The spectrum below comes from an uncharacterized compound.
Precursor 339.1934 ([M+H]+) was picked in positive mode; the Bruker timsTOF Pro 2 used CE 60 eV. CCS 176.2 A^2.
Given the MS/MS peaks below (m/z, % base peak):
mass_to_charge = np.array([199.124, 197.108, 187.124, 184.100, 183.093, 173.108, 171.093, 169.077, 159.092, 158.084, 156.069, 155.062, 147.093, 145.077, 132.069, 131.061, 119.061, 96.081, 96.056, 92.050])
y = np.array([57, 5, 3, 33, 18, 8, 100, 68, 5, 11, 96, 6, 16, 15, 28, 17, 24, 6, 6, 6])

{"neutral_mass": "338.1855", "precursor_ion": "C18H23N6O+", "fragments": "171.093 C11H11N2+; 169.077 C11H9N2+; 156.069 C10H8N2+", "formula": "C18H22N6O", "rdbe": "11", "groups": "amide; benzene ring; pyrrolidine; imidazole", "smiles": "CCn1c(C2CCCN2C(=O)C(C)n2cncn2)nc2ccccc21"}
